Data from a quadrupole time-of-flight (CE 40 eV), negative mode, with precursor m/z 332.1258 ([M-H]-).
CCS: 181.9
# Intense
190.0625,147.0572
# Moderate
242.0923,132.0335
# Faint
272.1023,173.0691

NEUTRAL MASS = 333.1325
PRECURSOR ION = C16H18N3O5-
FRAGMENTS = 272.1023 C14H14N3O3-; 242.0923 C13H12N3O2-; 190.0625 C9H8N3O2-; 147.0572 C8H7N2O-; 132.0335 C7H4N2O-
NEUTRAL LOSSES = C2H4O2 (acetic acid) to 272.1023
FORMULA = C16H19N3O5
RDBE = 9
GROUPS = carboxylic acid; amide; benzene ring; imidazole
SMILES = Cn1c(=O)[nH]c2ccc(C(=O)NC3(CC(=O)O)CCOCC3)cc21
